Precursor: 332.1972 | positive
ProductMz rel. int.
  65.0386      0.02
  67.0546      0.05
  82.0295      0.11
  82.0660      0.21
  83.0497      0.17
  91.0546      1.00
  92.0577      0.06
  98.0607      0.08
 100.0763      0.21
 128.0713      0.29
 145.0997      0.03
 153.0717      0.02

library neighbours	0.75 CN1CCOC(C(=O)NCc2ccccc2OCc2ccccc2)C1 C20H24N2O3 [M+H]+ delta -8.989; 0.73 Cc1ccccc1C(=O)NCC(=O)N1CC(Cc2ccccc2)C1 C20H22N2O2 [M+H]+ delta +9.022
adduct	[M+H]+
formula	C18H25N3O3
smiles	NC(=O)C1CCC(CNC(=O)NC2CCCC2c2ccccc2)O1
name	5-[({[(1R,2S)-2-phenylcyclopentyl]carbamoyl}amino)methyl]oxolane-2-carboxamide
instrument	Bruker timsTOF Pro 2
collision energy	60 eV
ccs	176.9
